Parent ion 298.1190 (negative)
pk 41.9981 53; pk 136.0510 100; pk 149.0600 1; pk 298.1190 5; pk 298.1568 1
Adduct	[M-H]-
Candidate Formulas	C14H19F2N3S (-1.7 ppm), C16H17N3O3 (-2.4 ppm), C8H19ClFN7O2 (-3.4 ppm); 15 CHNOPSFCl formulas within 5 ppm
Formula	C16H17N3O3
Fragments	136.0510 C6H6N3O-; 41.9981 CNO-
Groups	carboxylic acid; amide; benzene ring; pyrimidine
Smiles	Cc1cc(C(=O)NCC(Cc2ccccc2)C(=O)O)ncn1
Instrument	Orbitrap ID-X
Collision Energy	NCE 30%
